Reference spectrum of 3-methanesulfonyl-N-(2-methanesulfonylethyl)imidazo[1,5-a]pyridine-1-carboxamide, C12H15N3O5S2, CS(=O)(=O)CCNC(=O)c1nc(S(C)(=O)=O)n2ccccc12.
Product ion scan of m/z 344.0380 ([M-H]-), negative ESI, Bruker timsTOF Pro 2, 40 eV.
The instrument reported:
78.9862:100[CH3O2S-] 93.0015:47[C2H5O2S-] 63.9626:19[O2S-] 117.0458:14[C7H5N2-] 122.0645:6 108.0397:5 77.9775:5[CH2O2S-] 172.0540:3
CCS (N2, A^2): 179.0
